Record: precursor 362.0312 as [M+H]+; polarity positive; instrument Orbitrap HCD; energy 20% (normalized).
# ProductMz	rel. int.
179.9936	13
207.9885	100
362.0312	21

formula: C17H12FNO3S2
smiles: O=C(CSc1nc2ccccc2s1)OCC(=O)c1ccc(F)cc1
